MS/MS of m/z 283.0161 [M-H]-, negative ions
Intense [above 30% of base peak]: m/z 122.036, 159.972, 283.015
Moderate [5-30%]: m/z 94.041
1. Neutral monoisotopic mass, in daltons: 284.0232
2. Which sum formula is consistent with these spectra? C11H10Cl2N4O
3. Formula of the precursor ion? C11H9Cl2N4O-
4. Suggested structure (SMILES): O=C(CCc1nnc[nH]1)Nc1ccc(Cl)c(Cl)c1
5. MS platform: Bruker timsTOF Pro 2
6. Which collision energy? 20 eV
7. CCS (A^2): 169.8
